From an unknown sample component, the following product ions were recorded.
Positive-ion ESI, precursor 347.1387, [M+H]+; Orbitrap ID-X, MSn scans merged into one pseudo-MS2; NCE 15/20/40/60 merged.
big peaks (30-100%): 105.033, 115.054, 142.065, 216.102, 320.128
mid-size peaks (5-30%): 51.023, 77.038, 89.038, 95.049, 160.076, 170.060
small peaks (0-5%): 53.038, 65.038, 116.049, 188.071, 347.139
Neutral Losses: CHN (hydrogen cyanide) to 320.128
Formula: C21H18N2O3
Groups: ester, amide, nitrile, benzene ring
Smiles: CCOC(=O)CC1(C#N)c2ccccc2C=CN1C(=O)c1ccccc1
Name: ethyl(2-benzoyl-1-cyano-1,2-dihydro-1-isoquinolinyl)acetate
